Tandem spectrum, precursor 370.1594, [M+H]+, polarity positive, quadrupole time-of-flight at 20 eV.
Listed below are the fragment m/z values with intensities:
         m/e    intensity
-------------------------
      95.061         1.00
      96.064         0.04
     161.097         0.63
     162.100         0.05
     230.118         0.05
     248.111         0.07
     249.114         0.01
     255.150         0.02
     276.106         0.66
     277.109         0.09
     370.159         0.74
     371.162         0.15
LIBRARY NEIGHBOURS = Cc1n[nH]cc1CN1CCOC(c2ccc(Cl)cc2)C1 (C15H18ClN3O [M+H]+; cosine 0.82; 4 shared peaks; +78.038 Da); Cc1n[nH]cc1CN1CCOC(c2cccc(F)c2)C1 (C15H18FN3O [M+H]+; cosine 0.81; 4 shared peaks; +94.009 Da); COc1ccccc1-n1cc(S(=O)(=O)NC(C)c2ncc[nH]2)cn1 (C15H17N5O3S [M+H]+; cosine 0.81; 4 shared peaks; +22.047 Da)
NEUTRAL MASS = 369.1511
CANDIDATE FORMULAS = C18H28NO3PS (-1.7 ppm), C14H22F3N3O5 (+2.6 ppm), C20H23N3O2S (+2.8 ppm), C11H22F2N7O3P (+8.5 ppm), C12H21F6N3O3 (+9.2 ppm); 75 CHNOPSFCl formulas within 10 ppm
FORMULA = C20H23N3O2S
PRECURSOR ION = C20H24N3O2S+
SMILES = CC(C)(C)c1ccc(C(=O)N2CSCC2C(=O)Nc2ccncc2)cc1
NAME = 3-(4-tert-butylbenzoyl)-N-(pyridin-4-yl)-1,3-thiazolidine-4-carboxamide
